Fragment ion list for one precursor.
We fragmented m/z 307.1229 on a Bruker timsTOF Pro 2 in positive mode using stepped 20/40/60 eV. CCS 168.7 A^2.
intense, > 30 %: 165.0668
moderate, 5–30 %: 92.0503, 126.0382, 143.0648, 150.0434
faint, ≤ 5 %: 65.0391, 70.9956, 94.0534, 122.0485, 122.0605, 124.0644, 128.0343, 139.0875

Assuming [M+H]+, subtracting the adduct gives 307.1229 - 1.0073 = 306.1156 Da for the neutral.
Exam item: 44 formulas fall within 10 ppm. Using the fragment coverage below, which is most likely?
C11H19FN4O3S -1.8 ppm, 100%
C14H18N4O2S +1.9 ppm, 100%
C12H23N2O3PS -3.5 ppm, 100%
C11H16F2N4O4 +5.4 ppm, 100%
Coverage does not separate C14H18N4O2S from C11H16F2N4O4; the formula is C14H18N4O2S (+1.9 ppm, RDBE 8).
Observed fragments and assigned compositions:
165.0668 C8H9N2O2+, loss of C6H10N2S
150.0434 C7H6N2O2+, loss of C7H13N2S
143.0648 C6H11N2S+, loss of C8H8N2O2
126.0382 C6H8NS+, loss of C8H11N3O2
92.0503 C6H6N+, loss of C8H13N3O2S
Spectrum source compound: CCc1nc(CNC(=O)Nc2nc(C)ccc2OC)cs1, C14H18N4O2S.
